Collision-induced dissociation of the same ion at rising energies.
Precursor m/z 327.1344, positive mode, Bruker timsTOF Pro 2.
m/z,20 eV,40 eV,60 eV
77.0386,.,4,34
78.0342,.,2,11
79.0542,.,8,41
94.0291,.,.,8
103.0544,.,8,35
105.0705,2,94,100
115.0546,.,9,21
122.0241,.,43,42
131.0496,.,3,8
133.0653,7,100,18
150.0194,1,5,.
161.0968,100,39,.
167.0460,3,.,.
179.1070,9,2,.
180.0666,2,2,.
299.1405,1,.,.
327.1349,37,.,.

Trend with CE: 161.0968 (C11H13O+) dominant early, 105.0705 (C8H9+) dominant late.
Q: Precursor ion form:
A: [M+H]+
Q: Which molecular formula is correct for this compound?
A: C18H18N2O4
Q: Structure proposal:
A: C(C)Oc1ccc(C2(NC(=O)c3ccc(C(=O)O)cn3)CC2)cc1
